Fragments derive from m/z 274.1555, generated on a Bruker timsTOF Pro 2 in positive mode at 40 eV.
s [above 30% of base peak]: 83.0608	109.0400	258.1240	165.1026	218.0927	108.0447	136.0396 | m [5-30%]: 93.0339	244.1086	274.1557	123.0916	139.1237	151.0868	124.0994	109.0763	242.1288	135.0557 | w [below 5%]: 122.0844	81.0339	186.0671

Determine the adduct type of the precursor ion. [M+H]+. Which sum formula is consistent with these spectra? C15H19N3O2. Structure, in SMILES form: Cn1nc(C(C)(C)C)cc1C(=O)Nc1cccc(O)c1.
